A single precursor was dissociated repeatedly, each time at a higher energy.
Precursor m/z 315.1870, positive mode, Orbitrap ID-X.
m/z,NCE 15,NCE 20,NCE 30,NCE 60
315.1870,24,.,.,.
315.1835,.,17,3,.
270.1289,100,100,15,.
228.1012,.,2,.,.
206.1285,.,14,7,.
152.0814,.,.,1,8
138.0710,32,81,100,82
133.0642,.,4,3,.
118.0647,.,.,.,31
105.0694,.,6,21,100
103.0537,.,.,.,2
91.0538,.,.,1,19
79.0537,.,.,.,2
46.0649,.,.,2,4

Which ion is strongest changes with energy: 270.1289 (C17H17FNO+) at the low end, 105.0694 (C8H9+) at the high end.
Note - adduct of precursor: [M+H]+. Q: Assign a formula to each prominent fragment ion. 270.1289 C17H17FNO+; 138.0710 C8H9FN+; 118.0647 C8H8N+; 105.0694 C8H9+; 91.0538 C7H7+. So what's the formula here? C19H23FN2O. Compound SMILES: CN(C)C(CNC(=O)CCc1ccccc1)c1ccc(F)cc1.
